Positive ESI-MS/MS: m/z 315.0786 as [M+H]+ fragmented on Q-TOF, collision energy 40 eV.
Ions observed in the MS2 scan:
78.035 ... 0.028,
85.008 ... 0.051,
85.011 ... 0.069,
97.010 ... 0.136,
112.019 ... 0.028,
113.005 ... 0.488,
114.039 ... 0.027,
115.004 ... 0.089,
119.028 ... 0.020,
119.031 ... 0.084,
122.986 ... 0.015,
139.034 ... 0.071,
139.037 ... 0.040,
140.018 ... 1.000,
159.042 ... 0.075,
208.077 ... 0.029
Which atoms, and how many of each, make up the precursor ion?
C14H14F3N2OS+
Any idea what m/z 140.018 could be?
C6H6NOS+
Which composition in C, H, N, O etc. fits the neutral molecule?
C14H13F3N2OS
Unsaturation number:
8
Groups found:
amide, secondary amine, benzene ring, thiophene, aryl fluoride
Inferred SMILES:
c1(CNC(C)c2cc(F)c(F)c(F)c2)cc(C(N)=O)cs1
Putative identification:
5-({[1-(3,4,5-trifluorophenyl)ethyl]amino}methyl)thiophene-3-carboxamide
